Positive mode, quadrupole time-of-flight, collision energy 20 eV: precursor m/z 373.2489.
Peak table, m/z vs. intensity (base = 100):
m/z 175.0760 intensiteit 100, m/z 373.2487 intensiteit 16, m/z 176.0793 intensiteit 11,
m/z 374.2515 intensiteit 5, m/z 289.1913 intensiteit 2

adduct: [M+H]+
neutral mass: 372.2413
fragments: 175.0760 C11H11O2+
formula: C22H32N2O3
smiles: C(C)(C)(C)C(=O)N1CC(C)N(C(=O)c2cccc3c2OCC3(C)C)C(C)C1
